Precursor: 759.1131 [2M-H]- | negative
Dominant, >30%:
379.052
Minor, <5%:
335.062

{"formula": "C17H17ClN2O4S", "instrument": "Bruker timsTOF Pro 2", "collision_energy": "20 eV", "ccs": "259.6"}
